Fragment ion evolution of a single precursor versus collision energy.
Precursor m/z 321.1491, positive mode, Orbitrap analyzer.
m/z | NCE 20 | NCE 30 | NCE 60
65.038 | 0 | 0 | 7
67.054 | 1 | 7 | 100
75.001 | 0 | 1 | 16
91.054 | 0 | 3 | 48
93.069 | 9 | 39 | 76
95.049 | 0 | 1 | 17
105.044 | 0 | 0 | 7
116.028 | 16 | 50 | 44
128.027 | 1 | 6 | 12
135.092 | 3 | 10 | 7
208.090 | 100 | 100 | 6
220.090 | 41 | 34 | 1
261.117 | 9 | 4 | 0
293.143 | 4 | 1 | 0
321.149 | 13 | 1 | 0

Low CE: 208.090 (C10H14N3S+) most intense. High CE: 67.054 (C5H7+) most intense.
Adduct	[M+H]+
Formula	C14H20N6OS
Smiles	COCc1cn(C2CC3CCC(C2)N3c2nc(C)ns2)nn1
